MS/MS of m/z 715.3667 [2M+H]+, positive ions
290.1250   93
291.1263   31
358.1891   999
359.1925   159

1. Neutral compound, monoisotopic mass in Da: 357.1801
2. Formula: C18H23N5O3
3. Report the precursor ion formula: C36H47N10O6+
4. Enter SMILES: COC1CN(C(=O)c2ccc(OC3CCCC3)nc2)CC1c1c[nH]nn1
5. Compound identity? 2-(cyclopentyloxy)-5-[(3S,4S)-3-methoxy-4-(1H-1,2,3-triazol-4-yl)pyrrolidine-1-carbonyl]pyridine
6. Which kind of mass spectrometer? Bruker timsTOF Pro 2
7. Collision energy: 20 eV
8. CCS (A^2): 271.2
